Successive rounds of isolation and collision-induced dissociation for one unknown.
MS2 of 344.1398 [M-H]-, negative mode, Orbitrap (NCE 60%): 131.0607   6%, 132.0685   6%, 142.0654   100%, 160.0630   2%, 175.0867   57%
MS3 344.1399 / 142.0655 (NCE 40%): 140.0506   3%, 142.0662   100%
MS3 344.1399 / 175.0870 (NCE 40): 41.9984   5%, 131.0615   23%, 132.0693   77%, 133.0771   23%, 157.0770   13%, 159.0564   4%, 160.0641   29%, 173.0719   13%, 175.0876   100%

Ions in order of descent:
C21H18N3O2-, minus C11H10N2O2 gives C10H8N-
C21H18N3O2-, minus C11H7NO gives C10H11N2O-
Neutral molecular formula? C21H19N3O2. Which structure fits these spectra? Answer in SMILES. CC(=O)N1CCc2cc(NC(=O)Nc3cccc4ccccc34)ccc21.
